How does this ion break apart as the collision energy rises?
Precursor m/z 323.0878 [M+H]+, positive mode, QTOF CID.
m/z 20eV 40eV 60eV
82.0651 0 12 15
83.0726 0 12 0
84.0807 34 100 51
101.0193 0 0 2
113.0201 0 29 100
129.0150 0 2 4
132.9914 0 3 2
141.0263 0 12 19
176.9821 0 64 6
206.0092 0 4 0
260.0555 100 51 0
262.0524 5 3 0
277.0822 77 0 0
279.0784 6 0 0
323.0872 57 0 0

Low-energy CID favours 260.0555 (C11H12F2NO2S+), whereas high-energy CID favours 113.0201 (C6H3F2+).
formula: C12H16F2N2O4S
smiles: NCCCCC(NS(=O)(=O)c1cccc(F)c1F)C(=O)O
name: (2S)-6-amino-2-(2,3-difluorobenzenesulfonamido)hexanoic acid
